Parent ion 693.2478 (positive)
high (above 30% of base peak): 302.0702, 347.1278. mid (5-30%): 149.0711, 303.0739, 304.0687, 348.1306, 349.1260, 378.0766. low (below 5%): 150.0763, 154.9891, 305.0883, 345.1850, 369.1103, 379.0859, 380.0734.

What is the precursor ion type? [2M+H]+
Molecular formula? C17H19ClN4O2
What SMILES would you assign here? CCc1nc(C)ncc1C(=O)Nc1ccc(C(=O)N(C)C)c(Cl)c1
Instrument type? Bruker timsTOF Pro 2
Energy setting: stepped 20/40/60 eV
CCS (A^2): 254.2
